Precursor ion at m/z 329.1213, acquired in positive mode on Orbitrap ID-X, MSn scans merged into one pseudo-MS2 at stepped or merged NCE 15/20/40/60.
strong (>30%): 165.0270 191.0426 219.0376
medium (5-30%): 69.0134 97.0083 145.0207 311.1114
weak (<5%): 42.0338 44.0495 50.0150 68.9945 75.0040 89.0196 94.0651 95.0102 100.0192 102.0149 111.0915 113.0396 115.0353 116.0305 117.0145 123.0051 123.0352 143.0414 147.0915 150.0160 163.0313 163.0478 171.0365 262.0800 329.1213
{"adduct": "[M+H]+", "neutral_mass": "328.1147", "formula": "C14H15F3N4O2", "smiles": "CC(C(=O)NCCn1cccc1)n1nc(C(F)(F)F)ccc1=O"}
